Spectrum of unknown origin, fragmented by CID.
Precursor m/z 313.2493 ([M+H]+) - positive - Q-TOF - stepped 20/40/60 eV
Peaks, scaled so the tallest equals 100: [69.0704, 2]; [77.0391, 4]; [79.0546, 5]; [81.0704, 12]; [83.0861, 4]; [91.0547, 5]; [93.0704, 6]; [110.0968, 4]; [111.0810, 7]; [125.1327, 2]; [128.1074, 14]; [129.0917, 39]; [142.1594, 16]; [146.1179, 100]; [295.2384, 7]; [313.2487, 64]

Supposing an [M+H]+ ion, M works out to 313.2493 - 1.0073 = 312.2420 Da.
Candidate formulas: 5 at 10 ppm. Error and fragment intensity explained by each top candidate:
C17H32N2O3 +2.3 ppm, 96%
C15H29FN6 -5.6 ppm, 26%
C17H32F4 -6.4 ppm, 0%
C10H29FN8O2 +7.3 ppm, 54%
C12H30F2N6O -9.3 ppm, 7%
Preferred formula C17H32N2O3 -- +2.3 ppm, RDBE 3, strongest fragment support.
Product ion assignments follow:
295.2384 C17H31N2O2+, loss of water (H2O)
146.1179 C7H16NO2+, loss of C10H17NO
142.1594 C9H20N+, loss of C8H13NO3
129.0917 C7H13O2+, loss of C10H20N2O
128.1074 C7H14NO+, loss of C10H19NO2
111.0810 C7H11O+, loss of C10H22N2O2
93.0704 C7H9+, loss of C10H24N2O3
91.0547 C7H7+, loss of C10H26N2O3
81.0704 C6H9+, loss of C11H24N2O3
Annotation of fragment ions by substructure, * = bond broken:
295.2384 *CC1(CNC(=O)NCC2(CC)CCCCC2)CCOCC1
146.1179 *NCC1(CO)CCOCC1
142.1594 *NCC1(CC)CCCCC1
129.0917 *CC1(CO)CCOCC1
Correct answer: CCC1(CNC(=O)NCC2(CO)CCOCC2)CCCCC1 with formula C17H32N2O3
